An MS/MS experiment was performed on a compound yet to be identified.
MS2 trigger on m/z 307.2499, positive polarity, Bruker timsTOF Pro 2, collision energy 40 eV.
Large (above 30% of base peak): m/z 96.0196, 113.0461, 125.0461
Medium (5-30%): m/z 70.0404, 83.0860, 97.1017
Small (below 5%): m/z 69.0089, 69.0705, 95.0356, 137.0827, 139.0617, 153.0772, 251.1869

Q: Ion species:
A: [M+H]+
Q: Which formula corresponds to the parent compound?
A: C17H30N4O
Q: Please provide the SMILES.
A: CCCC1(CCC)CCCN1C(=O)c1ncn(C(C)(C)C)n1
